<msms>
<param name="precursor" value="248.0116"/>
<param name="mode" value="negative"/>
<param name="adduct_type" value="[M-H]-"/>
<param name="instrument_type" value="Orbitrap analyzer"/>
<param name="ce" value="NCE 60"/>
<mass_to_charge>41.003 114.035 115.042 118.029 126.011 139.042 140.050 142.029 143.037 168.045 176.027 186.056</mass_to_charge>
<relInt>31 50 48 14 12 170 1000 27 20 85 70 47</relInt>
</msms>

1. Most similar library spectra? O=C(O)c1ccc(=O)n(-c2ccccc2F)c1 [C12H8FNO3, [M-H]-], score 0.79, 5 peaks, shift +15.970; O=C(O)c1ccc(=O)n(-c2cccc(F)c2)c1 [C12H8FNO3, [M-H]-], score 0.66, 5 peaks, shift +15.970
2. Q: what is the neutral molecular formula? C12H8ClNO3
3. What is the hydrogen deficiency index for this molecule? 9
4. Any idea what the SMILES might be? O=C(O)c1ccc(=O)n(-c2cccc(Cl)c2)c1
